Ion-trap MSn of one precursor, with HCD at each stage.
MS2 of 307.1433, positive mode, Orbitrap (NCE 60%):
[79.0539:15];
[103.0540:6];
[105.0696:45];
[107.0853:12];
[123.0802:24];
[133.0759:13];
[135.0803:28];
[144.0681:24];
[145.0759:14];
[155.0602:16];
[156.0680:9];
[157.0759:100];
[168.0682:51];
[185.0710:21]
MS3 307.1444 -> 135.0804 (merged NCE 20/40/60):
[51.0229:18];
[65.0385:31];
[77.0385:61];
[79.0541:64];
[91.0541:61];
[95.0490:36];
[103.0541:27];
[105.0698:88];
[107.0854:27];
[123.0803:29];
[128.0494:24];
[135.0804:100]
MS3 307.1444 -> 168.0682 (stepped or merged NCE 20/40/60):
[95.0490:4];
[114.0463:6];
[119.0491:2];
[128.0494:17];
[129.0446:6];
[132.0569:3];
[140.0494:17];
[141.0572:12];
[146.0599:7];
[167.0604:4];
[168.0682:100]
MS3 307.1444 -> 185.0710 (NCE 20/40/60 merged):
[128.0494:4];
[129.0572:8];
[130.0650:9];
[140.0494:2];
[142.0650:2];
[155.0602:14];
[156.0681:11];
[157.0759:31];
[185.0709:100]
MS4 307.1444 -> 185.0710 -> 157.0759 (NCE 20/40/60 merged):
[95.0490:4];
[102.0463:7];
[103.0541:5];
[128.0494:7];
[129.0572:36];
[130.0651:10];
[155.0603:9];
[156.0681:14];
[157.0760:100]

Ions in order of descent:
C19H19N2O2+ -(C10H8N2O)-> C9H11O+
C19H19N2O2+ -(C8H11O2)-> C11H8N2+
C19H19N2O2+ -(C8H10O)-> C11H9N2O+ -(CO)-> C10H9N2+
{"adduct": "[M+H]+", "formula": "C19H18N2O2", "smiles": "Cc1cc(C)cc(OCC(=O)Nc2cccc3cccnc23)c1"}
